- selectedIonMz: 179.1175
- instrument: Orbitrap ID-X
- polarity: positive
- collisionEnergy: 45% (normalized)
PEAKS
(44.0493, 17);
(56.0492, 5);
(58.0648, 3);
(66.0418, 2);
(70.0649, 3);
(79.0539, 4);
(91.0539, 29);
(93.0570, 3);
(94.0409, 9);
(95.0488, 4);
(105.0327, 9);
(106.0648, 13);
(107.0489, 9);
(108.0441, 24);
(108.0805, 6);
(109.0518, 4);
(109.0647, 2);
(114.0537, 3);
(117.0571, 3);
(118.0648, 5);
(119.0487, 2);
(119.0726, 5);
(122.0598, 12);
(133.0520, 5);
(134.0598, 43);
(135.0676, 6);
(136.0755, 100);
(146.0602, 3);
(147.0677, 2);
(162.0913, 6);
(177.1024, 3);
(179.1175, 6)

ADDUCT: [M+H]+
FORMULA: C10H14N2O
SMILES: Oc1ccc(N2CCNCC2)cc1
NAME: 1-(4-Hydroxyphenyl)piperazine
